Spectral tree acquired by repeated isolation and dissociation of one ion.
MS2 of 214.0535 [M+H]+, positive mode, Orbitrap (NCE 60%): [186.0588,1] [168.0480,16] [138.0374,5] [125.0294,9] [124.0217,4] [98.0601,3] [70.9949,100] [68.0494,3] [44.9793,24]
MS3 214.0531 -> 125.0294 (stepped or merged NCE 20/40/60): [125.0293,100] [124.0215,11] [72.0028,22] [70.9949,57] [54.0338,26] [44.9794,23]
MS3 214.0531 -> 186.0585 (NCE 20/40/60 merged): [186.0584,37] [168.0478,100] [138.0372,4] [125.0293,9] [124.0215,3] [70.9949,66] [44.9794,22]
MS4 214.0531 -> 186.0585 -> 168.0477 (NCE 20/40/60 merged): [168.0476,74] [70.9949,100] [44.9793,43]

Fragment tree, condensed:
C9H12NO3S+ -(C3H5O3)-> C6H7NS+
C9H12NO3S+ -(CO)-> C8H12NO2S+ -(H2O)-> C8H10NOS+
Q: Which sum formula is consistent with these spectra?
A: C9H11NO3S
Q: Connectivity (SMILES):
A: C1OCCC1c1nc(CC(=O)O)cs1
